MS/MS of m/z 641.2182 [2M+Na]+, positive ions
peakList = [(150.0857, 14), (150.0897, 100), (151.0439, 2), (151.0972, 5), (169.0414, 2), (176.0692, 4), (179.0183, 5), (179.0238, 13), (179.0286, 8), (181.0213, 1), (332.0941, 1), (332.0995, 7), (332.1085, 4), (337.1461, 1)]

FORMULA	C14H19N3O3S
FRAGMENTS	176.0692 C8H11NNaO2+; 150.0897 C7H13NNaO+
SMILES	O=C(Nc1nc2c(s1)COCC2)NC1CC(CO)C2CC12
NAME	3-[(1S,2S,4R,5R)-4-(hydroxymethyl)bicyclo[3.1.0]hexan-2-yl]-1-{4H,6H,7H-pyrano[4,3-d][1,3]thiazol-2-yl}urea
INSTRUMENT	Bruker timsTOF Pro 2
COLLISION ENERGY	60 eV
CCS	260.8
